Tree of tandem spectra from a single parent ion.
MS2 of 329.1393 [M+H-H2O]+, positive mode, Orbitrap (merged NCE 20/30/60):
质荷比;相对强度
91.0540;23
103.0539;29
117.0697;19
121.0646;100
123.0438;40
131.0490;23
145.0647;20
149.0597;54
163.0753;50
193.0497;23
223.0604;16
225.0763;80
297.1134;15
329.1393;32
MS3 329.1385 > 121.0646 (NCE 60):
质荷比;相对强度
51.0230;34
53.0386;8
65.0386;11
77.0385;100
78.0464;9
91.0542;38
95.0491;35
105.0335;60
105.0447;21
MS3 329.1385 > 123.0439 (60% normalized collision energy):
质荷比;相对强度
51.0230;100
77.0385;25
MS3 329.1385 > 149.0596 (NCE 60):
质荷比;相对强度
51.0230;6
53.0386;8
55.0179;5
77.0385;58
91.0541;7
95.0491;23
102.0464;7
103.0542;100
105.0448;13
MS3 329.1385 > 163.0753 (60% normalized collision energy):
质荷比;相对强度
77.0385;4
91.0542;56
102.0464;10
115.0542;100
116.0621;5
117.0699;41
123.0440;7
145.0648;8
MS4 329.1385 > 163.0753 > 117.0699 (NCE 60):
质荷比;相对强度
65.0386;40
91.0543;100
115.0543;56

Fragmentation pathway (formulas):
C19H21O5+ -(C11H12O4)-> C8H9O+
C19H21O5+ -(C12H14O3)-> C7H7O2+
C19H21O5+ -(C10H12O3)-> C9H9O2+
C19H21O5+ -(C9H10O3)-> C10H11O2+ -(CH2O2)-> C9H9+
{"formula": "C19H22O6", "class": "Linear diarylheptanoids", "smiles": "O=C(CCc1ccc(O)c(O)c1)CCC(O)Cc1ccc(O)c(O)c1"}
